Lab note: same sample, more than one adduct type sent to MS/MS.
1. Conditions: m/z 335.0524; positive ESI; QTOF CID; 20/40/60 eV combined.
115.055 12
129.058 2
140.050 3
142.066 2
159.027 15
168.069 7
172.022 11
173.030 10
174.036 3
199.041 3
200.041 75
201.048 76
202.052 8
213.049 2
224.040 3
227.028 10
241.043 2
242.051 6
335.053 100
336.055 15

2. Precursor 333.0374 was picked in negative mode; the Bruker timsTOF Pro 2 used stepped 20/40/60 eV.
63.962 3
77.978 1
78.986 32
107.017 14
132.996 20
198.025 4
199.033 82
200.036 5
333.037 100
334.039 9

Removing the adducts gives 334.0451 from 335.0524 as [M+H]+, 334.0447 from 333.0374 as [M-H]-.
1. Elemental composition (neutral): C15H14N2O3S2
2. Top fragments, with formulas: from the [M-H]- precursor, 199.033 C11H7N2S-, 132.996 C4H5O3S-, 107.017 C3H7O2S-, 78.986 CH3O2S-, 63.962 O2S-
3. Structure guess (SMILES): CCS(=O)(=O)CC(=O)Nc1nc2c(ccc3ccccc32)s1
